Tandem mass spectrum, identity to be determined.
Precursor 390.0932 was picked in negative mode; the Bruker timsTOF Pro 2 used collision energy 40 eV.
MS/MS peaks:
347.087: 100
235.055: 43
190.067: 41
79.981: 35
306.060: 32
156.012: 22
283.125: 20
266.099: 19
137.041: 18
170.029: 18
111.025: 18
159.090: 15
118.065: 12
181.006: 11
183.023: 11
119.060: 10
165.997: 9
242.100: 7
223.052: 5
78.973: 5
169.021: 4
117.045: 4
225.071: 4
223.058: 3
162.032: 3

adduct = [M-H]-
neutral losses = CHNO (isocyanic acid) to 347.087
formula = C18H18FN3O4S
smiles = CC12CC(NC(=O)N1Cc1ccc(S(N)(=O)=O)cc1)c1cc(F)ccc1O2
